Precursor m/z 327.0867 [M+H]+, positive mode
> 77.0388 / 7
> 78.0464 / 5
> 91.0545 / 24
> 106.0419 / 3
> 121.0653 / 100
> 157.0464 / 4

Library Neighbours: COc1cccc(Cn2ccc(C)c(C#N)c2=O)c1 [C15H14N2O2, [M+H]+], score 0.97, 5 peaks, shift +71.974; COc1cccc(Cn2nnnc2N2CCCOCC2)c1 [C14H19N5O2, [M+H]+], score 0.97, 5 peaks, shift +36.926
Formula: C16H16F2O3S
Groups: methoxy; benzene ring
Smiles: c1(OC)cccc(CS(=O)Cc2cccc(OC(F)F)c2)c1
Name: 1-({[3-(difluoromethoxy)phenyl]methanesulfinyl}methyl)-3-methoxybenzene
Instrument: Bruker timsTOF Pro 2
Collision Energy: stepped 20/40/60 eV
Ccs: 170.9
